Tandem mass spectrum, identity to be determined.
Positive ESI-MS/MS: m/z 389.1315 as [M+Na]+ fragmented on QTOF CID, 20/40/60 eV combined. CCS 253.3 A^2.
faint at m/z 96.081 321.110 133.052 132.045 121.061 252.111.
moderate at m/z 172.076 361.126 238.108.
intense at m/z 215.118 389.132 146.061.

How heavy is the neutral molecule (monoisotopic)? 366.1416. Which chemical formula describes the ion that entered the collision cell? C16H17F3N6NaO+. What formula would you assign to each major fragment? 215.118 C13H15N2O+; 172.076 C11H10NO+; 146.061 C9H8NO+. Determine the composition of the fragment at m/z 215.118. C13H15N2O+. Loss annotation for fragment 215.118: C3H2F3N4Na. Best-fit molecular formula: C16H17F3N6O. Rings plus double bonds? 10. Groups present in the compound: tertiary amine; benzene ring; piperidine; trifluoromethyl. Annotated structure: FC(F)(F)Cn1nnnc1CN1CCCC(c2nc3ccccc3o2)C1.
